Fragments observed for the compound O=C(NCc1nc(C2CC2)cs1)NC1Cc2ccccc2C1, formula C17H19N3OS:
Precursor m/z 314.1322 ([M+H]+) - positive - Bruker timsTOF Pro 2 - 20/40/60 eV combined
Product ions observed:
m/e;rel. int.
97.0110;0.36
98.0185;0.20
111.0266;0.08
115.0547;0.06
117.0703;0.15
138.0377;1.00
155.0645;0.51
181.0437;0.24
CCS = 179.5
